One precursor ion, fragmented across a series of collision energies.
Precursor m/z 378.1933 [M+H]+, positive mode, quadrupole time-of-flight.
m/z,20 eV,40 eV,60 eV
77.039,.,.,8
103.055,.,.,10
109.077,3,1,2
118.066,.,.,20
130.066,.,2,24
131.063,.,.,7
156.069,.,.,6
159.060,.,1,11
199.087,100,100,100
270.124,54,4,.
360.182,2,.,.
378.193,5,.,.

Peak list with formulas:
270.124 C15H16N3O2+; 199.087 C12H11N2O+
Suggest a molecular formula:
C21H23N5O2
Known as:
2-[1-(3,5-dimethyl-1-phenyl-1H-pyrazol-4-yl)-N-methylformamido]-N-(4-methylpyridin-2-yl)acetamide
SMILES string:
Cc1ccnc(NC(=O)CN(C)C(=O)c2c(C)nn(-c3ccccc3)c2C)c1
